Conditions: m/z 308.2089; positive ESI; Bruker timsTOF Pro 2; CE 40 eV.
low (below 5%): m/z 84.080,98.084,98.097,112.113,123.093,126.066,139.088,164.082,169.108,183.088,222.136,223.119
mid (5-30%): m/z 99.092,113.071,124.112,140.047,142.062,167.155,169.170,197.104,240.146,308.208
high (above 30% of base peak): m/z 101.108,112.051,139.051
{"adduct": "[M+H]+", "precursor_ion": "C15H26N5O2+", "formula": "C15H25N5O2", "groups": "amide, tertiary amine", "name": "1-[2-(4-cyclopentyl-1,4-diazepan-1-yl)-2-oxoethyl]-4-methyl-4,5-dihydro-1H-1,2,4-triazol-5-one", "smiles": "c1(=O)n(C)cnn1CC(=O)N1CCCN(C2CCCC2)CC1"}
